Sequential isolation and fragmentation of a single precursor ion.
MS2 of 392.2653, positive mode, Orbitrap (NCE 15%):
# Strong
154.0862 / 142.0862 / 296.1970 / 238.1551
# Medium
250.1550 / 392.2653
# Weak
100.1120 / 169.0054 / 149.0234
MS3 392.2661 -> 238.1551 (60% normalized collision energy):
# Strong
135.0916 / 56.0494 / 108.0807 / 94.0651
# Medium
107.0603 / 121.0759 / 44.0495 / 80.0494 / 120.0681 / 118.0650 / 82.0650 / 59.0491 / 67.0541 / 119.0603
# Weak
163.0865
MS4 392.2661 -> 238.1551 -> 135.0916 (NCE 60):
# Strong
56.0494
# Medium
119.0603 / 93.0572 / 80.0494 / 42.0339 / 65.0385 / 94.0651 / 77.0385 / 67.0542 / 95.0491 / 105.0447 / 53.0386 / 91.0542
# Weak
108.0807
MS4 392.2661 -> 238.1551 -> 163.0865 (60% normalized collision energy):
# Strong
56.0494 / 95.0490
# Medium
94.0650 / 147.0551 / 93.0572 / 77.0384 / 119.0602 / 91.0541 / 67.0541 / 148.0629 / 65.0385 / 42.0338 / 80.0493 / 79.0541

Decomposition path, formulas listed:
C20H34N5O3+ -(C8H14N2O)-> C12H20N3O2+ -(C4H9NO2)-> C8H11N2+
C20H34N5O3+ -(C8H14N2O)-> C12H20N3O2+ -(C3H9NO)-> C9H11N2O+
{"adduct": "[M+H]+", "formula": "C20H33N5O3", "smiles": "CCC1(C)CN(C(=O)NCC2CC(=O)N(CCOC)C2c2cnn(C)c2C)C1"}
